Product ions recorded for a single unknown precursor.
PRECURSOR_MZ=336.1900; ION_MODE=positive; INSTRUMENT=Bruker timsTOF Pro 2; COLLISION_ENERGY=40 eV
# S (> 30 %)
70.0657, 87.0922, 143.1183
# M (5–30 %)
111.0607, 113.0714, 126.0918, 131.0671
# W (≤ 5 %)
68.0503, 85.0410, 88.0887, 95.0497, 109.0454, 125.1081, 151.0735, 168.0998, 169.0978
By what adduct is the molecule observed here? [M+H]+
Formula: C15H24F3N3O2
2D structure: CCC(=O)N1CCC(NC(=O)NC2CCCC(C(F)(F)F)C2)C1
